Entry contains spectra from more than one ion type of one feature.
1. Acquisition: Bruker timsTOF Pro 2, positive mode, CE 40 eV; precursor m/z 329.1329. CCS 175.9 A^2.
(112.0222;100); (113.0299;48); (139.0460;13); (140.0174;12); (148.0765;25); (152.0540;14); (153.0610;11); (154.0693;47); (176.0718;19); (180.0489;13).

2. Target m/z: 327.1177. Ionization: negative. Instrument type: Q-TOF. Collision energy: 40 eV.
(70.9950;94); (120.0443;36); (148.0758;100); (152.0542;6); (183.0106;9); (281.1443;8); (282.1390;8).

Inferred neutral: 328.1256 from 329.1329 as [M+H]+, 328.1250 from 327.1177 as [M-H]-
FORMULA: C18H20N2O2S
FRAGMENTS: from the [M-H]- precursor, 152.0542 C8H10NS-; 148.0758 C9H10NO-; 120.0443 C7H6NO-
SMILES: Cc1nc(CC2CC2)sc1C(=O)N1CCCc2cccc(O)c21
